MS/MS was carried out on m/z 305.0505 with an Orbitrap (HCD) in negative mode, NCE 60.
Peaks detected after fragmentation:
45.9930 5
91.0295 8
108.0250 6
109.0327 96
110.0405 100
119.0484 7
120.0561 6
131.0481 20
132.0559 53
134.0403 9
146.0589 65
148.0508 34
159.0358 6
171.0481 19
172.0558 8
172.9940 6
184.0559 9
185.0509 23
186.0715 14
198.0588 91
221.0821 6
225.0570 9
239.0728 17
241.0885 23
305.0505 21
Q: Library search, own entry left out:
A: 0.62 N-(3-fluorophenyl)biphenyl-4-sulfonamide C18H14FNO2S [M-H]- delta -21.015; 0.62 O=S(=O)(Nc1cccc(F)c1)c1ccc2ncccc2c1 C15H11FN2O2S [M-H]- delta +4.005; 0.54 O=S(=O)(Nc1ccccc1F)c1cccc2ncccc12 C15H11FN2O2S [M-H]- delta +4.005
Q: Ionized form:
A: [M-H]-
Q: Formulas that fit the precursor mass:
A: C12H15FO6S (+1.4 ppm), C14H12FN2O3P (+2.7 ppm), C13H11FN4O2S (-2.9 ppm); 34 CHNOPSFCl formulas within 5 ppm
Q: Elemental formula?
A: C13H11FN4O2S
Q: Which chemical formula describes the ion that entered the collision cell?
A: C13H10FN4O2S-
Q: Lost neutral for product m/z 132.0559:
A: C6H4FNO2S
Q: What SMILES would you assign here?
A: c1c(S(=O)(=O)Nc2ccc(F)cc2)ccc2nnc(C)n12
